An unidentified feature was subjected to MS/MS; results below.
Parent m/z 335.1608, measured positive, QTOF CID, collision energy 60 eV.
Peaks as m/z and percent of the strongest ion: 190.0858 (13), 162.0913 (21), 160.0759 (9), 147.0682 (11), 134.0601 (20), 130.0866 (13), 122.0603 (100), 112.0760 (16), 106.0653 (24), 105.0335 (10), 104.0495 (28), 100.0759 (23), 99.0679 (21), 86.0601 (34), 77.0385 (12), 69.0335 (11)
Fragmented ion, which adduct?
[M+H]+
Molecular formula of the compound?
C17H22N2O5
Molecular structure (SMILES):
O=C(COc1cccc(N2CCCC2=O)c1)N1CCOC(CO)C1
